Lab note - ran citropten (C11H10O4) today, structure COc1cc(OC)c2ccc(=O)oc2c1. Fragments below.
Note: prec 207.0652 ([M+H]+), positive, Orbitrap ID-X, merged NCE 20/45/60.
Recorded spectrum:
strong (>30%): 207.0653 [C11H11O4+]
medium (5-30%): 91.0539 121.0645 149.0230 [C8H5O3+] 151.0752 163.0387 [C9H7O3+] 164.0465 [C9H8O3+] 192.0416 [C10H8O4+]
weak (<5%): 78.0461 79.0539 95.0488 103.0539 [C8H7+] 135.0437 [C8H7O2+] 139.0753 148.0517 [C9H8O2+] 163.0753 [C10H11O2+]
